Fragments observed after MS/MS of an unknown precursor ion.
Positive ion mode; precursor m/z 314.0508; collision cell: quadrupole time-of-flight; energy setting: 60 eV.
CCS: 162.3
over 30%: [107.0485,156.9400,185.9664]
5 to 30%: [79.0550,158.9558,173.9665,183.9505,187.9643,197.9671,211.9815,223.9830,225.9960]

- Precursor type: [M+H]+
- Which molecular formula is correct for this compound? C12H16BrN3O2
- Notes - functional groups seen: ester; methoxy; piperidine; pyrimidine; aryl bromide
- What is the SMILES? CC1CN(c2ncc(Br)cn2)CCC1C(=O)OC
